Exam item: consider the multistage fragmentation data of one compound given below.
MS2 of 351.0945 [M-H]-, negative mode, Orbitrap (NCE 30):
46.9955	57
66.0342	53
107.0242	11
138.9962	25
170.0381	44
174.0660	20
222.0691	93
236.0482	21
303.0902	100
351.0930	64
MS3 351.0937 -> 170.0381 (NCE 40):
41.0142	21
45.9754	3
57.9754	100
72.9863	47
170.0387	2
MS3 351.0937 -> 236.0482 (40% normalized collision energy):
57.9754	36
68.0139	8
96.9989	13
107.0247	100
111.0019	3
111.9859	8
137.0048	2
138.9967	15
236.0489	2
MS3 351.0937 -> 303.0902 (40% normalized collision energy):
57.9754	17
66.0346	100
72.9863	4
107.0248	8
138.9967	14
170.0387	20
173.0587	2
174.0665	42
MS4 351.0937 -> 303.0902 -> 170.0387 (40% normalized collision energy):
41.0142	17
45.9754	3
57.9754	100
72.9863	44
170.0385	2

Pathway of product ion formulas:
C15H19N4O2S2- -(C9H11NOS)-> C6H8N3OS-
C15H19N4O2S2- -(CH4S)-> C14H15N4O2S- -(C8H7NO)-> C6H8N3OS-
1. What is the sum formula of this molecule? C15H20N4O2S2
2. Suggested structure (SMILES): CSCCC(C(=O)Nc1nnc(C2CCCO2)s1)n1cccc1
